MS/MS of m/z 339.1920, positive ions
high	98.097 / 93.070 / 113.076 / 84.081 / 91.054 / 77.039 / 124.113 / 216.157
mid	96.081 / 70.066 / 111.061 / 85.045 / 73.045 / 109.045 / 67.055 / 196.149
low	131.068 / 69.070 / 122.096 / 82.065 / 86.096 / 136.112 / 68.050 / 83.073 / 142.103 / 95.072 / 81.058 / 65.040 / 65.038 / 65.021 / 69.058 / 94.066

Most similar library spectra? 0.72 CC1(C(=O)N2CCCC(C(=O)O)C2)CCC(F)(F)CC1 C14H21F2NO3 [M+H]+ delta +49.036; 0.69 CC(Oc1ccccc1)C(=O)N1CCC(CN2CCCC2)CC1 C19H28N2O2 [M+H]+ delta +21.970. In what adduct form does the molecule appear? [M+H]+. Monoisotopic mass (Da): 338.1840. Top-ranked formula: C15H28F2N2O2S. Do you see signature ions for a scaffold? 84.081 = tetrahydropyridinium (piperidine type). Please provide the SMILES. CCS(=O)(=O)N(C)C1CCN(CC2CCC(F)(F)CC2)CC1. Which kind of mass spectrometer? Bruker timsTOF Pro 2. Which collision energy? 60 eV. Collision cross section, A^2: 176.0.
